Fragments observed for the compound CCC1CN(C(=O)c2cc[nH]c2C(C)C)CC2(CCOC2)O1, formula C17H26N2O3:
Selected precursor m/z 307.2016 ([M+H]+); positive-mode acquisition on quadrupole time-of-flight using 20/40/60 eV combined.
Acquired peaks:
80.0501	5
83.0498	3
93.0579	11
108.0814	13
121.0528	5
136.0762	100
172.1338	3
307.2024	20
CCS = 174.6
